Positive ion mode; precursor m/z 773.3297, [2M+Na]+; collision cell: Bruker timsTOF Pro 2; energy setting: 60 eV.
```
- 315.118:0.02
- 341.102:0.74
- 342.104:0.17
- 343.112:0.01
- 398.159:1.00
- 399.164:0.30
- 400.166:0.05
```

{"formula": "C21H21N5O2", "precursor_ion": "C42H42N10NaO4+", "smiles": "O=C(Nc1ccc(C(=O)Nc2ccn(Cc3ccccc3)n2)cc1)NC1CC1", "name": "N-(1-benzyl-1H-pyrazol-3-yl)-4-[(cyclopropylcarbamoyl)amino]benzamide"}
